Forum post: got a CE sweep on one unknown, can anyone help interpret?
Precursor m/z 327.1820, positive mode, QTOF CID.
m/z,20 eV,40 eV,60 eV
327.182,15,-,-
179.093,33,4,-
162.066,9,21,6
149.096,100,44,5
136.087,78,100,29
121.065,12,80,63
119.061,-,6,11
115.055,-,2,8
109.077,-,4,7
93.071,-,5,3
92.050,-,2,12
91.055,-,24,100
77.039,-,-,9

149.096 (C10H13O+) rules the low-energy spectrum, and 91.055 (C7H7+) rules the high-energy one.
1. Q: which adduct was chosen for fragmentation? [M+H]+
2. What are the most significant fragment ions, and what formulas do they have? 179.093 C8H11N4O+; 162.066 C8H8N3O+; 149.096 C10H13O+; 136.087 C7H10N3+; 119.061 C7H7N2+; 91.055 C7H7+
3. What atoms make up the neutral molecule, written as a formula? C18H22N4O2
4. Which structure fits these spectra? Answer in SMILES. COc1ccccc1C(C)(C)NC(=O)Nc1ccc(C2CC2)nn1
5. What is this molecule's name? 1-(6-cyclopropylpyridazin-3-yl)-3-[2-(2-methoxyphenyl)propan-2-yl]urea
